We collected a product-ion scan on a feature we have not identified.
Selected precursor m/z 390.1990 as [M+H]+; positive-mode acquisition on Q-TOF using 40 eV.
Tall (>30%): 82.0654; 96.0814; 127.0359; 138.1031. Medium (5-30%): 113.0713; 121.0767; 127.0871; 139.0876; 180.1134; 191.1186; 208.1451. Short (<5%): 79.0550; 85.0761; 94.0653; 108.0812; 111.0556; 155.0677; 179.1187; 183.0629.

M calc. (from [M+H]+): 390.1990 - 1.0073 = 389.1917 Da
formula_candidates=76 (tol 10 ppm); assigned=C21H25F2N3O2; error=+0.6 ppm; rdbe=10
Sub-formulas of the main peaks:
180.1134 C9H14N3O+, loss of C12H12F2O
155.0677 C9H9F2+, loss of C12H17N3O2
138.1031 C7H12N3+, loss of C14H14F2O2
127.0359 C7H5F2+, loss of C14H21N3O2
113.0713 C5H9N2O+, loss of C16H17F2NO
96.0814 C6H10N+, loss of C15H16F2N2O2
82.0654 C5H8N+, loss of C16H18F2N2O2
Identified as CC(C)c1nnc(C23CCC2CCN3C(=O)CCCc2c(F)cccc2F)o1 (molecular formula C21H25F2N3O2).
